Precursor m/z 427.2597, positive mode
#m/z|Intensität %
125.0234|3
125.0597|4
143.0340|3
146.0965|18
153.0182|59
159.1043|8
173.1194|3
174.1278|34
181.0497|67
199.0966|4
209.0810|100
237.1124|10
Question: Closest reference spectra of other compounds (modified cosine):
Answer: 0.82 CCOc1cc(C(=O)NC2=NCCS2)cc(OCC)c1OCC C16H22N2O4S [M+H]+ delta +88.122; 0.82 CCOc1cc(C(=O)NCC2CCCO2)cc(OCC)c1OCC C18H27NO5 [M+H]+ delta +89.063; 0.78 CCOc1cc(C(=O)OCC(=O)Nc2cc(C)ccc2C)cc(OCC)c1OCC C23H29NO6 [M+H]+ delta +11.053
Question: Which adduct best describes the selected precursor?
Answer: [M+H]+
Question: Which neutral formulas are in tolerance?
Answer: C25H34N2O4 (+1.3 ppm), C15H32F2N8O4 (+2.3 ppm), C20H34F4N2O3 (+4.4 ppm); 35 CHNOPSFCl formulas within 5 ppm
Question: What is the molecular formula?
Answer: C25H34N2O4
Question: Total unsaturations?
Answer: 10
Question: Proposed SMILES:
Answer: c1(CCNC(=O)c2cc(OCC)c(OCC)c(OCC)c2)ccc2c(c1)CCCN2C
Question: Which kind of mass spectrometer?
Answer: Orbitrap ID-X
Question: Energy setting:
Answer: NCE 60
